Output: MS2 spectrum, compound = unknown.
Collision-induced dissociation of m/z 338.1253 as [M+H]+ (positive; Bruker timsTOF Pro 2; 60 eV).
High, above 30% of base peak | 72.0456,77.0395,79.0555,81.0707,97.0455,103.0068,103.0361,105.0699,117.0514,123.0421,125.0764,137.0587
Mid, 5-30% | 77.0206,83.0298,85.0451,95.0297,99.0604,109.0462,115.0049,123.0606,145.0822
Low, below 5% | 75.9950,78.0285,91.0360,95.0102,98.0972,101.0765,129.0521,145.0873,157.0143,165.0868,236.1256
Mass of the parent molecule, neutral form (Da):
337.1169
Looking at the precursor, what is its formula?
C14H20ClF3N3O+
For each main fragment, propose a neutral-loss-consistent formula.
137.0587 C6H8F3+; 125.0764 C8H10F+; 123.0421 C5H6F3+; 117.0514 C6H7F2+; 103.0361 C5H5F2+; 103.0068 C3H4ClN2+; 81.0707 C6H9+; 72.0456 C3H6NO+
Can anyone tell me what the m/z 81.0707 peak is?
C6H9+
Going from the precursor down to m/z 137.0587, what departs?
C8H12ClN3O
So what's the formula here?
C14H19ClF3N3O
Number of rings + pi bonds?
5
List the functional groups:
amide; pyrazole; trifluoromethyl; aryl chloride
Assigned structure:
O=C(CCn1cc(Cl)cn1)NC1CCCCC1CC(F)(F)F
